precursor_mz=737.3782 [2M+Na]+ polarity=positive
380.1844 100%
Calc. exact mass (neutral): 357.1940. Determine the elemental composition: C21H27NO4. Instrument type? Bruker timsTOF Pro 2. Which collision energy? 60 eV. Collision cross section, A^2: 270.2.
